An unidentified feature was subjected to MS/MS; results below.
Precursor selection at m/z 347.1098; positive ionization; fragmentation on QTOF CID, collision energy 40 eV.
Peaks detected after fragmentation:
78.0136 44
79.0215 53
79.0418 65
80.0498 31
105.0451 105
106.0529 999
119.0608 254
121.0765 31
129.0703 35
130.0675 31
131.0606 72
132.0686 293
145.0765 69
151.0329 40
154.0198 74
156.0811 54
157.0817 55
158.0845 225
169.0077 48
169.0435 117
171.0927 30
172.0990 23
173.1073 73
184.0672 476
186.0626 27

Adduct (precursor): [M+H]+. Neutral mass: 346.1021. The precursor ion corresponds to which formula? C14H23N2O4S2+. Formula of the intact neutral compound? C14H22N2O4S2. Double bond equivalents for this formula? 5. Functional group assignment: methoxy; aniline nitrogen; sulfonamide; benzene ring. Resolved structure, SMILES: COC(CS(=O)(=O)Nc1ccccc1N=S(C)(C)=O)C1CC1.
